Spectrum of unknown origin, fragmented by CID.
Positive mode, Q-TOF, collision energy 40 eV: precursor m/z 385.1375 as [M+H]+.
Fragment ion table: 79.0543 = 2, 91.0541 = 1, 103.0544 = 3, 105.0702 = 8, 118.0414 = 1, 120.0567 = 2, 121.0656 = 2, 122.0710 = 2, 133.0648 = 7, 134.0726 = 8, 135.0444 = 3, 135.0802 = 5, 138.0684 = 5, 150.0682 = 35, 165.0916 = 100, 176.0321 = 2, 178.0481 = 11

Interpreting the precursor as [M+H]+ gives M = 385.1375 - 1.0073, i.e. 384.1302 Da.
Elemental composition C18H19F3N2O4 (+1.4 ppm, RDBE 9), picked from 133 formulas within 10 ppm.
Interpreting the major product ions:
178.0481 C7H7F3NO+, loss of C11H13NO3
135.0802 C9H11O+, loss of C9H9F3N2O3
135.0444 C8H7O2+, loss of C10H13F3N2O2
134.0726 C9H10O+, loss of C9H10F3N2O3
133.0648 C9H9O+, loss of C9H11F3N2O3
105.0702 C8H9+, loss of C10H11F3N2O4
103.0544 C8H7+, loss of C10H13F3N2O4
Assigned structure c1cc(CCNC(=O)Nc2ccc(OC(F)(F)F)cc2)cc(OC)c1OC; molecular formula C18H19F3N2O4.
